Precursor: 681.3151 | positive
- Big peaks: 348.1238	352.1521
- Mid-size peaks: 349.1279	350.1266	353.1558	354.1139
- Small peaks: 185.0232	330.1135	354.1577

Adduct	[2M+Na]+
Formula	C19H23NO4
Precursor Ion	C38H46N2NaO8+
Fragments	352.1521 C19H23NNaO4+
Smiles	CCC(Oc1ccccc1)C(=O)NCc1ccc(OC)c(OC)c1
Instrument	Bruker timsTOF Pro 2
Collision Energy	40 eV
Ccs	255.2
